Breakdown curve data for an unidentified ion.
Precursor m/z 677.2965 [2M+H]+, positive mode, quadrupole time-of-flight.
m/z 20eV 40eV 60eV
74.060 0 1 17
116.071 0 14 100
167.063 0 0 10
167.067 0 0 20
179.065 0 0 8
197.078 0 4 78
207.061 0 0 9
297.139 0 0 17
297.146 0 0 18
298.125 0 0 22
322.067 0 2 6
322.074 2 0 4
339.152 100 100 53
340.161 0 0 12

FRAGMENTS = 167.067 C10H9F2+; 74.060 C3H8NO+
FORMULA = C17H20F2N2O3
SMILES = CC(=O)N1CC(NC(=O)C2(c3ccc(F)cc3F)CCOCC2)C1
